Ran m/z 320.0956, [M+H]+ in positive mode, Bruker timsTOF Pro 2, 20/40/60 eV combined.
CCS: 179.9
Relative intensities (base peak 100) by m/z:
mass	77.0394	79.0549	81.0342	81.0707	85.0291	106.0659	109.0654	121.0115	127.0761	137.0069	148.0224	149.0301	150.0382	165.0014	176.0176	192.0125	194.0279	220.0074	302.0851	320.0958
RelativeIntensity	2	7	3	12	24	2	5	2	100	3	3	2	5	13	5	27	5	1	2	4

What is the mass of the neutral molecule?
319.0878
Possible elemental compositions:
C15H15FN3O2P (-0.8 ppm), C16H17NO4S (+1.5 ppm), C17H13N5S (-2.6 ppm); 58 CHNOPSFCl formulas within 10 ppm
Suggest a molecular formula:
C16H17NO4S
Main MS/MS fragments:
192.0125 C9H6NO2S+, 127.0761 C7H11O2+, 85.0291 C4H5O2+
Predicted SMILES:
O=C(CCC1CCCO1)Nc1ccc2sc(C(=O)O)cc2c1
